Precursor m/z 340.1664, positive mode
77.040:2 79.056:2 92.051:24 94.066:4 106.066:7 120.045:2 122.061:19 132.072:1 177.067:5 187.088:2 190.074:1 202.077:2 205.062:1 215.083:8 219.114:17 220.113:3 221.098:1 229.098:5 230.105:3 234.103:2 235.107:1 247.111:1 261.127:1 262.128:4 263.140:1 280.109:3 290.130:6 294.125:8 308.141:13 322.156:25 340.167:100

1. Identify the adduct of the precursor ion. [M+H]+
2. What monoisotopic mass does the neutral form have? 339.1583
3. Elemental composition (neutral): C19H21N3O3
4. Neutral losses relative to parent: H2O (water) to 322.156
5. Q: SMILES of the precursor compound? COC(=O)c1ccc(N2CCCC2)c(NC(=O)c2cccc(C)n2)c1
6. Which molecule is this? methyl 3-(6-methylpyridine-2-amido)-4-(pyrrolidin-1-yl)benzoate
7. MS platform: Bruker timsTOF Pro 2
8. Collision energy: stepped 20/40/60 eV
9. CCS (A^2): 183.9
